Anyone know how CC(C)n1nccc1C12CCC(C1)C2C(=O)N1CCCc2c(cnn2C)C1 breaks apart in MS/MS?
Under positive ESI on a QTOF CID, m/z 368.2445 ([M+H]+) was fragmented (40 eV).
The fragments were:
30-100%: 133.077 [C8H9N2+] / 152.119 [C8H14N3+] / 175.087 [C10H11N2O+]
5-30%: 109.077 [C6H9N2+] / 147.092 [C9H11N2+]
0-5%: 173.108 [C11H13N2+] / 217.134 [C13H17N2O+]
CCS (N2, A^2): 189.4
